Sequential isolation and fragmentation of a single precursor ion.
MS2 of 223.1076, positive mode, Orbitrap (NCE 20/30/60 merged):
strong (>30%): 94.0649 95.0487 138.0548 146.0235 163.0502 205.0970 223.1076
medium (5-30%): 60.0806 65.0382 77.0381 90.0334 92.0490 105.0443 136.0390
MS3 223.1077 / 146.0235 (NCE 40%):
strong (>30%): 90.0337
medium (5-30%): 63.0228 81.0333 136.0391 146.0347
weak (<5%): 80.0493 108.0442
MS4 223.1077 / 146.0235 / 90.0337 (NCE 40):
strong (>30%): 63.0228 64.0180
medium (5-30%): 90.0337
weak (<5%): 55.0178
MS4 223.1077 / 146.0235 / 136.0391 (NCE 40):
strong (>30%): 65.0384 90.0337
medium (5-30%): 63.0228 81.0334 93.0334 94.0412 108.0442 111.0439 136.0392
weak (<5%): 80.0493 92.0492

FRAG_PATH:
C11H15N2O3+, minus C3H11NO gives C8H4NO2+, minus C2O2 gives C6H4N+
Question: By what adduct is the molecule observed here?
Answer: [M+H]+
Question: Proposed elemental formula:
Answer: C11H14N2O3
Question: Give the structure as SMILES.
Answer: CC(C)NC(=O)Nc1cccc(C(=O)O)c1
